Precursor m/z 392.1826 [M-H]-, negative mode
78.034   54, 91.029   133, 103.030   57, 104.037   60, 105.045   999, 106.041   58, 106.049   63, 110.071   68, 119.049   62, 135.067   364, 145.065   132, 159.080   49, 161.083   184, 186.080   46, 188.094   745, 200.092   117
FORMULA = C20H23N7O2
FRAGMENTS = 188.094 C9H10N5-; 135.067 C6H7N4-; 105.045 C6H5N2-
SMILES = CCc1nnc(C2CN(C(=O)c3cccc(CNC(C)=O)c3)Cc3c[nH]nc32)[nH]1
INSTRUMENT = Bruker timsTOF Pro 2
COLLISION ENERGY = 60 eV
CCS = 202.3
